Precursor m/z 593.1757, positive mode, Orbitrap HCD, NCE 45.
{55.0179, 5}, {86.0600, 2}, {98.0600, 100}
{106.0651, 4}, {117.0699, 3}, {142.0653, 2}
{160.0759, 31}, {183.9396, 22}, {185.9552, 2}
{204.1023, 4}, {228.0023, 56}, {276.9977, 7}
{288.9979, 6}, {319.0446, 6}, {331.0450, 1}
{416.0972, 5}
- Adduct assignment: [M]+
- Which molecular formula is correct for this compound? C30H34BrN4O4+
- Proposed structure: CCC[n+]1cc(Br)cc(C(=O)N(CCC(=O)NCCOC(=O)N2CCc3ccccc3C2)c2ccccc2)c1
